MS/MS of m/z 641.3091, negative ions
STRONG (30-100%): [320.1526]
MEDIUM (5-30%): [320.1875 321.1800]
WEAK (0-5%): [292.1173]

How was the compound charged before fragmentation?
[2M-H]-
What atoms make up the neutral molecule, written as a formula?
C18H19N5O
Top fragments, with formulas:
320.1526 C18H18N5O-
Structure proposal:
CCNc1cc2c(nn1)CCN(C(=O)c1ccc3cc[nH]c3c1)C2
Instrument:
Bruker timsTOF Pro 2
CE:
stepped 20/40/60 eV
CCS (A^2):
237.9
